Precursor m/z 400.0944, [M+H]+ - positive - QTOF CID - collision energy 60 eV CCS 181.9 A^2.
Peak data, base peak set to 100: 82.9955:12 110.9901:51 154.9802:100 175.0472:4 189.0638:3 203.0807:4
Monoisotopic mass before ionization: 399.0864
The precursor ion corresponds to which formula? C17H17F3N3O3S+
What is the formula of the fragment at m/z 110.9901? C5H3OS+
Which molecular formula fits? C17H16F3N3O3S
IHD? 10
Substructures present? carboxylic acid; amide; aniline nitrogen; pyridine; thiophene; trifluoromethyl
Structure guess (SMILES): O=C(O)c1ccc(C(=O)N2CCCN(c3ccc(C(F)(F)F)cn3)CC2)s1
